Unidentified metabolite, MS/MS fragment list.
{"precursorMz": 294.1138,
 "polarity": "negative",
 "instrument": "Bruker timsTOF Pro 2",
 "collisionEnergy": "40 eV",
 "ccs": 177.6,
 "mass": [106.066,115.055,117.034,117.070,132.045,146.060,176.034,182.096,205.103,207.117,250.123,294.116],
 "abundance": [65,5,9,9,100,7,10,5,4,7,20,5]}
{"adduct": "[M-H]-", "neutral_mass": "295.1208", "precursor_ion": "C18H16NO3-", "fragments": "250.123 C17H16NO-; 132.045 C8H6NO-; 106.066 C7H8N-", "neutral_losses": "CO2 (carbon dioxide) to 250.123", "formula": "C18H17NO3", "rdbe": "11", "groups": "carboxylic acid, amide, benzene ring", "smiles": "Cc1cc(NC(=O)C2(c3ccccc3)CC2)ccc1C(=O)O"}
